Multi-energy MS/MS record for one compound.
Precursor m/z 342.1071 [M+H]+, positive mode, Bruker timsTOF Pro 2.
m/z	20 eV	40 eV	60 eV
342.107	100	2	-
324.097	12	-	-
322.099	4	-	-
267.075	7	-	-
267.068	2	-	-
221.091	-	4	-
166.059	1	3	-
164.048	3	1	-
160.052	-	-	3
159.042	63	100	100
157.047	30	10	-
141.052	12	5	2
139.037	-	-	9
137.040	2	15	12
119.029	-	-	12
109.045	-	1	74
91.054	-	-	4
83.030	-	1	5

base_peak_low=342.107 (C15H15F3N3O3+); base_peak_high=159.042 (C8H6F3+)
Fragments: 324.097 C15H13F3N3O2+, 159.042 C8H6F3+, 119.029 C8H4F+, 109.045 C7H6F+
Formula: C15H14F3N3O3
Smiles: FC(F)(F)c1cccc(CN(C)C(=O)c2c(C(=O)O)cnn2C)c1
